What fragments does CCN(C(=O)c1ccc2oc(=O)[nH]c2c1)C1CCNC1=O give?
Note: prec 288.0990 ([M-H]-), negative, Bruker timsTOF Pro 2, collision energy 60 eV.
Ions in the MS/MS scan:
# +++ (over 30%)
133.0165 134.0241
# ++ (5 to 30%)
90.0107 159.0200
# + (up to 5%)
106.0053 127.0877 160.0409 162.0192 187.0138 188.0228 189.0301 203.0455
CCS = 170.9
